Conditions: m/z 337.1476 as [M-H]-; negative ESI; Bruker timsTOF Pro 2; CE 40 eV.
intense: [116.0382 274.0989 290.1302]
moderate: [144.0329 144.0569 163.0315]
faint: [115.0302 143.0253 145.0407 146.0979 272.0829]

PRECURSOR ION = C19H18FN4O-
FORMULA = C19H19FN4O
GROUPS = amide; benzene ring; aryl fluoride
SMILES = CC(C)(CNC(=O)c1ccc(-n2cnnc2)cc1)c1ccccc1F
